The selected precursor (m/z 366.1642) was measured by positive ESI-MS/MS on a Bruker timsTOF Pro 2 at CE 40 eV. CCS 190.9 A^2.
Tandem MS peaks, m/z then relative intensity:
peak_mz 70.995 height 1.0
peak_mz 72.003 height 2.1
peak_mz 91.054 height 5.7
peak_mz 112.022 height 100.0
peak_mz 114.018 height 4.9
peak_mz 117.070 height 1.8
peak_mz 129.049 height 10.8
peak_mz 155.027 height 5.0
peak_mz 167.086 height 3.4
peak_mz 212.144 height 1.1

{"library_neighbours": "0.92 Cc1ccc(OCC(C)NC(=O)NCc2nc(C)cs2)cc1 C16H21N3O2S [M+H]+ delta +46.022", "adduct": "[M+H]+", "candidate_formulas": "C16H26F2NO4P (+0.5 ppm), C18H24FN3O2S (-1.1 ppm), C21H23N3OS (+2.0 ppm), C13H27F3NO5P (-2.7 ppm), C12H23N5O8 (+6.2 ppm); 70 CHNOPSFCl formulas within 10 ppm", "formula": "C21H23N3OS", "diagnostic_ions": "91.054 = benzyl/tropylium", "smiles": "Cc1csc(CNC(=O)NCCC(c2ccccc2)c2ccccc2)n1"}
